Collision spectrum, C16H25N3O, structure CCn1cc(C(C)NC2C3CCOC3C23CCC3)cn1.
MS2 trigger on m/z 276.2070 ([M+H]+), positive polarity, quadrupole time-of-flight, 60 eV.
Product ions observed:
+++ [30-100%]: 69.046, 95.060, 97.077. ++ [5-30%]: 67.053, 68.050, 77.040, 78.035, 79.055, 81.071, 91.055, 109.066, 123.092.
Collision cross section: 174.0
